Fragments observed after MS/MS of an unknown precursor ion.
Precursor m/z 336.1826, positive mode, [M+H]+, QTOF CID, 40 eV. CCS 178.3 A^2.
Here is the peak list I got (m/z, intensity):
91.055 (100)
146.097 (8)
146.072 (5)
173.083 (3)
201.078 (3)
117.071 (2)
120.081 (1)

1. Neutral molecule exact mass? 335.1746
2. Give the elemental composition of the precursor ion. C19H22N5O+
3. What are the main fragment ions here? 146.097 C10H12N+; 146.072 C8H8N3+; 91.055 C7H7+
4. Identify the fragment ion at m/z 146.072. C8H8N3+
5. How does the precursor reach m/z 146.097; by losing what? C9H10N4O
6. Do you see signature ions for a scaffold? 91.055 = benzyl/tropylium
7. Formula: C19H21N5O
8. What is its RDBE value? 12
9. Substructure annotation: amide; tertiary amine; nitrile; benzene ring; pyridine
10. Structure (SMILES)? N#Cc1cccnc1NCCNC(=O)C1CCN1Cc1ccccc1
11. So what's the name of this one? 1-benzyl-N-{2-[(3-cyanopyridin-2-yl)amino]ethyl}azetidine-2-carboxamide
